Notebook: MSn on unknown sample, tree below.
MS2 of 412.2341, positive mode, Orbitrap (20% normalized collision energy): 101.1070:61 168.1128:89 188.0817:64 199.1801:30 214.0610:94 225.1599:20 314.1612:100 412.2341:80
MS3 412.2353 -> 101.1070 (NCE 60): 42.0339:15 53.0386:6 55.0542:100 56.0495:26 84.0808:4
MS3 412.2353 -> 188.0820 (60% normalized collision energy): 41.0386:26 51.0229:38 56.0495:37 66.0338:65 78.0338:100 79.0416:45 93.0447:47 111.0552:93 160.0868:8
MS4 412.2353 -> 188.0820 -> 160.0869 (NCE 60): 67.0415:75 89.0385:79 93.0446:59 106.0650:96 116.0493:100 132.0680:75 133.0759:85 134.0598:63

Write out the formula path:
C22H30N5O3+ -(C17H17N3O3)-> C5H13N2+
C22H30N5O3+ -(C12H20N2O2)-> C10H10N3O+ -(CO)-> C9H10N3+
adduct: [M+H]+
formula: C22H29N5O3
smiles: CCC(CC)C(=O)N1CCC(NC(=O)Nc2ccc(Oc3cccnc3)nc2)CC1
